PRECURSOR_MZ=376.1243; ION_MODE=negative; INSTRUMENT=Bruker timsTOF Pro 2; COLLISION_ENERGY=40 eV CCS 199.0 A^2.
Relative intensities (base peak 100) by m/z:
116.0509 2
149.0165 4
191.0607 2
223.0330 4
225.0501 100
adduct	[M-H]-
neutral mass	377.1310
precursor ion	C20H18N5OS-
formula	C20H19N5OS
rdbe	14
groups	amide, benzene ring, thiophene, imidazole, pyrazole
smiles	O=C(NCCCn1ccnc1)c1cn(-c2ccccc2)nc1-c1cccs1
name	N-[3-(1H-imidazol-1-yl)propyl]-1-phenyl-3-(thiophen-2-yl)-1H-pyrazole-4-carboxamide
